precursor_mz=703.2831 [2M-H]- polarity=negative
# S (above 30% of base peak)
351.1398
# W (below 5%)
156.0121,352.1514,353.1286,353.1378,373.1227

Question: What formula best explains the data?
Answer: C17H24N2O4S
Question: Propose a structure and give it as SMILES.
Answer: O=C(O)C1CC2CCCCC2N1CCNS(=O)(=O)c1ccccc1
Question: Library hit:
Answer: 1-(2-benzenesulfonamidoethyl)-octahydro-1H-indole-2-carboxylic acid
Question: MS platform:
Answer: Bruker timsTOF Pro 2
Question: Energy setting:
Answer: 40 eV
Question: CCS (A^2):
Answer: 252.8
